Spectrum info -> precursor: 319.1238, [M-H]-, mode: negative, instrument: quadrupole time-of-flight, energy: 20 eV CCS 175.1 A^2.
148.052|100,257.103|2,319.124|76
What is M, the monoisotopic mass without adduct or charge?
320.1307
Composition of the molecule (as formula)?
C15H20N4O2S
For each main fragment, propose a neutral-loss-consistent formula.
148.052 C7H6N3O-
Structure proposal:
CCSC1CCCC1NC(=O)c1cc(=O)[nH]c2ncn(C)c12
